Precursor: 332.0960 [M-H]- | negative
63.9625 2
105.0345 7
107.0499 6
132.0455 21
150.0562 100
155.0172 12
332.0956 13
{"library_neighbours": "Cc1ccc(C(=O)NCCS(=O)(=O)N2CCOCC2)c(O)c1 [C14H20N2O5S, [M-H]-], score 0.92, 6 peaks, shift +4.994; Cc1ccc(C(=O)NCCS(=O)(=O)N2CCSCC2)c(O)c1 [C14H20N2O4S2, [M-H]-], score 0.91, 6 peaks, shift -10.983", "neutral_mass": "333.1035", "formula": "C17H19NO4S", "fragments": "155.0172 C7H7O2S-, 150.0562 C8H8NO2-, 132.0455 C8H6NO-, 107.0499 C7H7O-, 105.0345 C7H5O-", "groups": "amide, sulfone, phenol, benzene ring", "smiles": "Cc1ccc(O)c(C(=O)NCCS(=O)(=O)Cc2ccccc2)c1", "name": "2-hydroxy-5-methyl-N-(2-phenylmethanesulfonylethyl)benzamide", "instrument": "Bruker timsTOF Pro 2", "collision_energy": "20/40/60 eV combined", "ccs": "174.2"}
